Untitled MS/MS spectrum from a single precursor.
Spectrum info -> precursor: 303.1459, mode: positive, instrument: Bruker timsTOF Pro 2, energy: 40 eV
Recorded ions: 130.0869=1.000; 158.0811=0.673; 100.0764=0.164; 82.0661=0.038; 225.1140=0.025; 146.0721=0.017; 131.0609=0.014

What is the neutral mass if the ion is [M+H]+? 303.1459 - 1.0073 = 302.1386 Da.
The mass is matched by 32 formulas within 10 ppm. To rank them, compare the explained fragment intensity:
C15H18N4O3 +2.4 ppm, 100%
C9H19N8O2P +5.8 ppm, 100%
C12H19FN4O4 -1.4 ppm, 99%
Coverage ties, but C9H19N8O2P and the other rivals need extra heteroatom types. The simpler C15H18N4O3 is right (+2.4 ppm; RDBE 9).
Diagnostic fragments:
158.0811 C7H12NO3+, loss of C8H7N3
130.0869 C6H12NO2+, loss of C9H7N3O
100.0764 C5H10NO+, loss of C10H9N3O2
82.0661 C5H8N+, loss of C10H11N3O3
Interpreted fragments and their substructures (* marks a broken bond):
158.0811 *CN1CC(O)CC1C(=O)OC
100.0764 *CN1CC(O)CC1*
Structure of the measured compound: methyl (2S,4R)-4-hydroxy-1-[(1-phenyl-1H-1,2,4-triazol-5-yl)methyl]pyrrolidine-2-carboxylate, C15H18N4O3, COC(=O)C1CC(O)CN1Cc1ncnn1-c1ccccc1.
